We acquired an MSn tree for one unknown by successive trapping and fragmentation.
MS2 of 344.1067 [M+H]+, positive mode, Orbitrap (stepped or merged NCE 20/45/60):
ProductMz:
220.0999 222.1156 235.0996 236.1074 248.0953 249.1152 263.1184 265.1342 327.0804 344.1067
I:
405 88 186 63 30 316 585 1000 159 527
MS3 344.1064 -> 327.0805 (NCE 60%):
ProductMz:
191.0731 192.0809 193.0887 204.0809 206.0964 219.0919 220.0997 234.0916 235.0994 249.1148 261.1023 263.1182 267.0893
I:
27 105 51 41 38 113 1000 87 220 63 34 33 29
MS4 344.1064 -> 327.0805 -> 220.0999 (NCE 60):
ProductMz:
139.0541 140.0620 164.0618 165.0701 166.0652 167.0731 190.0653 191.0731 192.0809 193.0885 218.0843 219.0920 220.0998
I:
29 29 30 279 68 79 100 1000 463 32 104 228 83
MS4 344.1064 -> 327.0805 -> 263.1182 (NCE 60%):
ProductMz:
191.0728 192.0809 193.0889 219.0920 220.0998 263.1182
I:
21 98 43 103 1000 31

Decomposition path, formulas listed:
C17H18N3O3S+ -(H3N)-> C17H15N2O3S+ -(C2H3O3S)-> C15H12N2+
C17H18N3O3S+ -(H3N)-> C17H15N2O3S+ -(O2S)-> C17H15N2O+
FORMULA: C17H17N3O3S
NAME: Enpp-1-IN-1
SMILES: COc1ccc2c(-c3ccc(CNS(N)(=O)=O)cc3)ccnc2c1
